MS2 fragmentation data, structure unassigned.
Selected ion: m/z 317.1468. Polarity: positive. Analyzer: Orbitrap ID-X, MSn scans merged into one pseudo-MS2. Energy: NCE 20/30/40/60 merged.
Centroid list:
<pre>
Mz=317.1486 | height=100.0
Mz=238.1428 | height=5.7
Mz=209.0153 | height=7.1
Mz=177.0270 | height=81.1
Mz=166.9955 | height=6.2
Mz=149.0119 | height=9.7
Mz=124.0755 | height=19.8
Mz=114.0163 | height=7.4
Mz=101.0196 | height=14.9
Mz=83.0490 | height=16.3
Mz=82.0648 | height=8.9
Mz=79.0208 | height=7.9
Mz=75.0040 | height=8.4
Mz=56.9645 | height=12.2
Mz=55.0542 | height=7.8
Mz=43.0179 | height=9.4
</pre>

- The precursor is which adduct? [M+Na]+
- Which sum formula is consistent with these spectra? C15H22N2O4
- Report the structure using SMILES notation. CCOCC(=O)N1CC(OC)CC1COc1cccnc1
